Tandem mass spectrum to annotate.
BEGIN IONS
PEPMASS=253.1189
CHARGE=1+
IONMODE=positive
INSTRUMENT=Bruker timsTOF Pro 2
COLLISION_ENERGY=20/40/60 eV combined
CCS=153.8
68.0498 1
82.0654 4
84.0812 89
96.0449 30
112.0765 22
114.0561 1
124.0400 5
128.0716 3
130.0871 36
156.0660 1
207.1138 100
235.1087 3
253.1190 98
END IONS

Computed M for [M+H]+: 253.1189 - 1.0073 = 252.1116
Entry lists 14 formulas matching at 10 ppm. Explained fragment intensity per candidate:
C9H17FN2O5 -2.1 ppm, 54%
C12H16N2O4 +2.4 ppm, 100%
C10H18F2N2OS +3.3 ppm, 51%
C7H17ClN6O2 +5.8 ppm, 88%
C10H13FN6O -7.4 ppm, 83%
Since C12H16N2O4 explains more fragment intensity than any rival, it was chosen (+2.4 ppm, RDBE 6).
Breaking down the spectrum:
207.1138 C11H15N2O2+, loss of formic acid (or H2O + CO) (CH2O2)
130.0871 C6H12NO2+, loss of C6H5NO2
124.0400 C6H6NO2+, loss of C6H11NO2
112.0765 C6H10NO+, loss of C6H7NO3
96.0449 C5H6NO+, loss of C7H11NO3
84.0812 C5H10N+, loss of C7H7NO4
82.0654 C5H8N+, loss of C7H9NO4
Which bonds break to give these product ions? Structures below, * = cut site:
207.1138 *C1(C)CCN(C(=O)Cc2cc(C)on2)C1
130.0871 *N1CCC(C)(C(=O)O)C1
124.0400 *C(=O)Cc1cc(C)on1
96.0449 *Cc1cc(C)on1
The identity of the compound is Cc1cc(CC(=O)N2CCC(C)(C(=O)O)C2)no1, formula C12H16N2O4.
